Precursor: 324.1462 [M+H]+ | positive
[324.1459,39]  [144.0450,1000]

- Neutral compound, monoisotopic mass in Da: 323.1382
- Which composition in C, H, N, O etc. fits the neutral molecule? C17H17N5O2
- Translate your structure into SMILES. Cn1cc(N2CCC(NC(=O)c3ccc4cc[nH]c4c3)C2=O)cn1
- Which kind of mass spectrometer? Bruker timsTOF Pro 2
- Collision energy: 20 eV
- CCS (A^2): 180.0
